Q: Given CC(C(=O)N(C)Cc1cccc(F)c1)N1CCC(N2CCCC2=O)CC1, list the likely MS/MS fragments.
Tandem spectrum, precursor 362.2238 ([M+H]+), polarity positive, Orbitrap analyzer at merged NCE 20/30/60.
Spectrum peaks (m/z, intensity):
58.0651,"14" <C3H8N+> / 110.0964,"14" <C7H12N+> / 121.0283,"6" / 121.0646,"6" <C8H9O+> / 124.0756,"18" <C7H10NO+> / 129.0697,"3" / 138.0913,"38" <C8H12NO+> / 149.0595,"18" / 152.1069,"24" <C9H14NO+> / 195.1490,"100" <C11H19N2O+> / 202.1224,"5" <C13H16NO+> / 362.2234,"21" <C20H29FN3O2+>
